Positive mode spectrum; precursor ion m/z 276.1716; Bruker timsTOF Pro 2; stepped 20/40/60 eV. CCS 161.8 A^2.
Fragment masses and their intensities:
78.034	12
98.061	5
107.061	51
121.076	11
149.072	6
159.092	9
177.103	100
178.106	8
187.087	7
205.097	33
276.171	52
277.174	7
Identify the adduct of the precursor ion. [M+H]+. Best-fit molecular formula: C15H21N3O2. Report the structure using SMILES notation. O=C(N1CCCC1)C1(O)CCCN(c2ccccn2)C1. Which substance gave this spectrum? 1-(pyridin-2-yl)-3-(pyrrolidine-1-carbonyl)piperidin-3-ol.
